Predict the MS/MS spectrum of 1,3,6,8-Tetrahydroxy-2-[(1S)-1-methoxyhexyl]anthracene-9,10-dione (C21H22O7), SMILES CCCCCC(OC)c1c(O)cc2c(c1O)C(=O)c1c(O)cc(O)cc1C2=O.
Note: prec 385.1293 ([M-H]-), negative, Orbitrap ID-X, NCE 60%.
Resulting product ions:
'251.034','0.028' = C15H7O4-|'256.036','0.062' = C14H8O5-|'283.023','0.181' = C15H7O6-|'295.023','1.000' = C16H7O6-|'309.039','0.080' = C17H9O6-|'353.101','0.115' = C20H17O6-
